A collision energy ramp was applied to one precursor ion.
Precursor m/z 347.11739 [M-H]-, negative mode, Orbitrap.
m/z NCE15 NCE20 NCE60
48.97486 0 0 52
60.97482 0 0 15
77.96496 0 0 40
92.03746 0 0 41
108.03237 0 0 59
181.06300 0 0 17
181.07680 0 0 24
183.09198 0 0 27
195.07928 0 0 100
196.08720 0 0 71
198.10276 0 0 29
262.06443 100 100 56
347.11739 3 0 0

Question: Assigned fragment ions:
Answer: 262.06443 C12H12N3O2S-; 181.07680 C12H9N2-; 92.03746 C5H4N2-; 77.96496 NO2S-; 48.97486 HOS-
Question: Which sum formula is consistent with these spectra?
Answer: C16H20N4O3S
Question: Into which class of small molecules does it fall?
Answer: Pyridines and derivatives / Pyridinesulfonamides
Question: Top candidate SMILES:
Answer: Cc1cccc(Nc2ccncc2S(=O)(=O)NC(=O)NC(C)C)c1
Question: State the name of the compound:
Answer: Torasemide
